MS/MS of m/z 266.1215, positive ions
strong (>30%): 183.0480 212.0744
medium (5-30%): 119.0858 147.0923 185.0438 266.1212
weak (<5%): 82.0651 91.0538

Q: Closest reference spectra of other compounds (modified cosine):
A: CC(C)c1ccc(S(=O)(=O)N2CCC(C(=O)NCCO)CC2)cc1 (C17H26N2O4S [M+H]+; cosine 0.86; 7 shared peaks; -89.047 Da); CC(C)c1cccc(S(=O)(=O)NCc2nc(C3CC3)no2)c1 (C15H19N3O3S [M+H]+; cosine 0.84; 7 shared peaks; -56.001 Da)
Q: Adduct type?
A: [M+H-H2O]+
Q: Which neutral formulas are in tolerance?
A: C14H21NO3S (+2.0 ppm), C12H23F2NS2 (+2.8 ppm), C9H16F3N5O2 (-2.9 ppm), C10H21NO8 (-6.8 ppm), C7H18FN7O2S (+7.5 ppm); 19 CHNOPSFCl formulas within 10 ppm
Q: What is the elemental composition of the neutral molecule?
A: C14H21NO3S
Q: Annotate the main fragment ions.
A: 212.0744 C10H14NO2S+; 183.0480 C9H11O2S+; 119.0858 C9H11+
Q: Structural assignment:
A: CCCc1ccc(S(=O)(=O)N2CCC(O)CC2)cc1
Q: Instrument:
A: Bruker timsTOF Pro 2
Q: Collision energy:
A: 20 eV
Q: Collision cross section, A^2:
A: 159.3
